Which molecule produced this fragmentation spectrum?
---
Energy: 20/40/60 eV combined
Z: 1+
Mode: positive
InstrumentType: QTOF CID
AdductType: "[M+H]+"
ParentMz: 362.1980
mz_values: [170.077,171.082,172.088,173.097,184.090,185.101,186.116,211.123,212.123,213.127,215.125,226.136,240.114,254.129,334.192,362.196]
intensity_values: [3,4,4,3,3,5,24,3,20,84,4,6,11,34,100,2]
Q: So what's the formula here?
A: C21H23N5O
Q: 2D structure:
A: C#CCCC1(CCC(=O)Nc2ccc(-c3cn4c(n3)CCCC4)cc2)N=N1
